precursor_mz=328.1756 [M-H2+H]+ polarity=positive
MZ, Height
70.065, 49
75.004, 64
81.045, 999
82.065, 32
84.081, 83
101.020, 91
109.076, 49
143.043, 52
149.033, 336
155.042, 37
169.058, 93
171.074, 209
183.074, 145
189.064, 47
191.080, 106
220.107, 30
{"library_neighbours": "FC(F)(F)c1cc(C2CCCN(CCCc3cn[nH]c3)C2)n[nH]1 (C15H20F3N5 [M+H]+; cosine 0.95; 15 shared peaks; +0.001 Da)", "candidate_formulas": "C13H28FNO7 (-3.1 ppm), C10H28N5O5P (+3.5 ppm), C17H23N5O2 (-3.6 ppm), C14H26F3NO4 (+7.8 ppm); 26 CHNOPSFCl formulas within 10 ppm", "formula": "C17H23N5O2", "rdbe": "9", "smiles": "CCn1nc2c(c1C(=O)N1CCc3nc[nH]c3C1)CC(C)OC2C", "instrument": "Bruker timsTOF Pro 2", "collision_energy": "60 eV", "ccs": "174.3"}
